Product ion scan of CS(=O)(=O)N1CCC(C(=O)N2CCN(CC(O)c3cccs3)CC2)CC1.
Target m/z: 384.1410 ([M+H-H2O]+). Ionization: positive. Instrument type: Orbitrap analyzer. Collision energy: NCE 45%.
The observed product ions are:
TALL, above 30% of base peak: 84.0804 162.0582 195.0952
MEDIUM, 5-30%: 91.0540 97.0758 108.0111 152.0524 187.1232 194.0870 259.1120 384.1431
